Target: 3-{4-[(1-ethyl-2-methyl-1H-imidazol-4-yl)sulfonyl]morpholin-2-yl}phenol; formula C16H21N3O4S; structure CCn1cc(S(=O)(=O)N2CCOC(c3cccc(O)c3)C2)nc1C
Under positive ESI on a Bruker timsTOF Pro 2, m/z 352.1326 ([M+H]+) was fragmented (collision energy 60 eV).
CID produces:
148.0762(1000) "C9H10NO+"
146.0605(515) "C9H8NO+"
133.0527(494) "C8H7NO+"
120.0813(336) "C8H10N+"
131.0497(256) "C9H7O+"
103.0549(237) "C8H7+"
121.0655(164) "C8H9O+"
107.0497(147) "C7H7O+"
